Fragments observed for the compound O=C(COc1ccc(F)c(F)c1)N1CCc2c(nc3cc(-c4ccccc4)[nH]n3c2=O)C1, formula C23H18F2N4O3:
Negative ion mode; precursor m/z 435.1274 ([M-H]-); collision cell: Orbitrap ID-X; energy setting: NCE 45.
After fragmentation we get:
peak_mz I(rel) assignment
129.016 88 C6H3F2O-
263.094 999 C15H11N4O-
265.110 99 C15H13N4O-
266.093 120
305.103 52 C17H13N4O2-
435.128 145 C23H17F2N4O3-
